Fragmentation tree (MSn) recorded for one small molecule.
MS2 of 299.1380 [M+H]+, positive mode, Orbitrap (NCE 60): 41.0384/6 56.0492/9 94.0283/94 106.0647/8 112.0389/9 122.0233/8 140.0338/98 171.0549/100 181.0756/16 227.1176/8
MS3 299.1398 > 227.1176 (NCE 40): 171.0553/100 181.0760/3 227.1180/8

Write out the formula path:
C17H19N2O3+ -(C3H4O2)-> C14H15N2O+
FORMULA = C17H18N2O3
SMILES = C(CCC)N(C(=O)c1cccc(C(=O)O)n1)c1ccccc1
